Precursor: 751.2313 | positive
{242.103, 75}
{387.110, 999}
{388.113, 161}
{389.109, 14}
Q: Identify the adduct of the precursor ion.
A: [2M+Na]+
Q: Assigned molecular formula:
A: C16H20N4O4S
Q: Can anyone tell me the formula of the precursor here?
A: C32H40N8NaO8S2+
Q: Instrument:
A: Bruker timsTOF Pro 2
Q: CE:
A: 40 eV
Q: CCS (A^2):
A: 265.1
